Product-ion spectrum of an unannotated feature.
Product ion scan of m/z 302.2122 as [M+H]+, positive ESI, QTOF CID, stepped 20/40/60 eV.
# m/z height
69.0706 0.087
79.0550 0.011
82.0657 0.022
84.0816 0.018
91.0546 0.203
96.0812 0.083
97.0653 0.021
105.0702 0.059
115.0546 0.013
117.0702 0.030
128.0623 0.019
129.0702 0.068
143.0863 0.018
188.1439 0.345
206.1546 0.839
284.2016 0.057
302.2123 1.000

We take [M+H]+, so the intact neutral weighs 302.2122 - 1.0073 = 301.2049 Da.
With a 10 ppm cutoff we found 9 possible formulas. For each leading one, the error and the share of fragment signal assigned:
C19H27NO2 +2.5 ppm, 94%
C9H25F2N7O2 +3.8 ppm, 51%
C12H24FN7O +7.6 ppm, 84%
Formula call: C19H27NO2 | +2.5 ppm | RDBE 7
Formulas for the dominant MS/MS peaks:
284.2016 C19H26NO+, loss of water (H2O)
206.1546 C13H20NO+, loss of C6H8O
188.1439 C13H18N+, loss of C6H10O2
129.0702 C10H9+, loss of C9H19NO2
105.0702 C8H9+, loss of C11H19NO2
96.0812 C6H10N+, loss of C13H18O2
91.0546 C7H7+, loss of C12H21NO2; benzyl/tropylium
69.0706 C5H9+, loss of C14H19NO2
Interpreted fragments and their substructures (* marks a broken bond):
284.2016 *CC1(Cc2ccccc2)CCCN(C(=O)C2CCCC2)C1
206.1546 *N1CCCC(CO)(Cc2ccccc2)C1
188.1439 *CC1(Cc2ccccc2)CCCN(*)C1
91.0546 *Cc1ccccc1
Note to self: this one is O=C(C1CCCC1)N1CCCC(CO)(Cc2ccccc2)C1, C19H27NO2.
The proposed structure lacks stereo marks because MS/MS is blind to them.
